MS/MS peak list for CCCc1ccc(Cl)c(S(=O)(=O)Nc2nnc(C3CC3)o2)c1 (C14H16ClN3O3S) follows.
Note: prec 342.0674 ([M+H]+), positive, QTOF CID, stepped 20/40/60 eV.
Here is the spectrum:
Weak (≤ 5 %): 81.045 103.055 124.051 125.059 138.024 151.032. Medium (5–30 %): 89.039 91.055 99.000 153.047. Strong (> 30 %): 115.055 117.070 125.016 181.053 217.009 342.068.
CCS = 178.9
